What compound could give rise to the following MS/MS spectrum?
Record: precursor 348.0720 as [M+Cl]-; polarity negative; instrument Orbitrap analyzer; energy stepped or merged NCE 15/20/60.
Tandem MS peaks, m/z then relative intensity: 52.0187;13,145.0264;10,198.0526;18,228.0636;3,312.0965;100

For [M+Cl]- the neutral molecule weighs 348.0720 - 34.9694 = 313.1026.
Mass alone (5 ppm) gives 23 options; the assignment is C14H14F3N3O2, error -3.9 ppm, RDBE 8.
Fragment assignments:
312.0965 C14H13F3N3O2-, loss of hydrogen chloride (ClH)
145.0264 C7H4F3-, loss of C7H10ClN3O2
Result: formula C14H14F3N3O2, SMILES Cn1c(NCc2cccc(C(F)(F)F)c2)cc(=O)n(C)c1=O
